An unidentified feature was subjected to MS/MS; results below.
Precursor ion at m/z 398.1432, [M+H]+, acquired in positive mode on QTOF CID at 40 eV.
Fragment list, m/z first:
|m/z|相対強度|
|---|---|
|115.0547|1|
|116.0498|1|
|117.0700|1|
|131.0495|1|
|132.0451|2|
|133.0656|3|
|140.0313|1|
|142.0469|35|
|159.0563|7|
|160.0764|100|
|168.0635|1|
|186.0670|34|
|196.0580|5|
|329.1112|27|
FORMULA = C20H17F2N5O2
GROUPS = amide; lactam; benzene ring; aryl fluoride
SMILES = O=C(NC1CCN(c2c(F)cccc2F)C1=O)c1ccccc1Cn1cncn1
